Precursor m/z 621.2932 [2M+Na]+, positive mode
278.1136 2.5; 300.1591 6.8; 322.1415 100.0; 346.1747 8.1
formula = C18H21NO3
fragments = 322.1415 C18H21NNaO3+
smiles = CN(C(=O)CC1OC(=O)c2ccccc21)C(C1CC1)C1CC1
instrument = Bruker timsTOF Pro 2
collision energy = 20/40/60 eV combined
ccs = 252.3
